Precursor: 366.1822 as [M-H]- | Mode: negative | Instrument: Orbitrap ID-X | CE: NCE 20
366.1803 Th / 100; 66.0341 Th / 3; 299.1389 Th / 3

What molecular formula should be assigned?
C21H25N3O3
Best-matching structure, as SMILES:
C1(CC(=O)Nc2ccc3c(c2)OCC(=O)N3)(Cn2cccc2)CCCCC1
